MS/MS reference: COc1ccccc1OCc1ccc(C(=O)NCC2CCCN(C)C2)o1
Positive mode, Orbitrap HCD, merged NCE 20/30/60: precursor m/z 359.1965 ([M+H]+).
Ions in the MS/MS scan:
MAJOR [>30%] | 236.152
MODERATE [5-30%] | 58.065	97.088	98.096	108.020	110.096	112.112	359.196
